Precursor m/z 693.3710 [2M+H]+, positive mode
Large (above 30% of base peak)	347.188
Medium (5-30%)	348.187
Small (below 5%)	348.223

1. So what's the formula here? C18H23FN4O2
2. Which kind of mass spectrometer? Bruker timsTOF Pro 2
3. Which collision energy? 20 eV
4. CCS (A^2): 292.4
